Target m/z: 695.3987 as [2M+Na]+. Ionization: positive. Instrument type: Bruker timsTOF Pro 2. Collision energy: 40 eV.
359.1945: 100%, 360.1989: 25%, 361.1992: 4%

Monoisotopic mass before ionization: 336.2049. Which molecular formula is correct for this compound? C18H28N2O4. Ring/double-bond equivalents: 6.
